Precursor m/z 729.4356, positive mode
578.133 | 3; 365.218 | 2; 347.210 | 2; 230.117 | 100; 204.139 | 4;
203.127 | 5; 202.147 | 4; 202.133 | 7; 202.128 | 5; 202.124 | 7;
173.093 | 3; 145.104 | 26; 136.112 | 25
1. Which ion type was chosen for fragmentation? [2M+H]+
2. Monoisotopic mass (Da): 364.2151
3. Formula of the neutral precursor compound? C23H28N2O2
4. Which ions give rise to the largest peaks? 230.117 C14H16NO2+, 204.139 C13H18NO+, 202.147 C13H18N2+, 202.124 C13H16NO+, 136.112 C9H14N+
5. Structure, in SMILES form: Cc1cccc(C2(C(=O)NCC(=O)Nc3c(C)cc(C)cc3C)CCC2)c1
6. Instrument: Bruker timsTOF Pro 2
7. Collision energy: 40 eV
8. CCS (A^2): 274.9
